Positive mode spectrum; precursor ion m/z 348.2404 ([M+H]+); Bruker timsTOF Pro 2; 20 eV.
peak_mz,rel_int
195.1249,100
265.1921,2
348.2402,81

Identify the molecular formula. C18H29N5O2. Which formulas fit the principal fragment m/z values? 195.1249 C9H15N4O+. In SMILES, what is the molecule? COC1CC(c2nc(C)n[nH]2)N(CC(=O)N(C2CCCC2)C2CC2)C1.
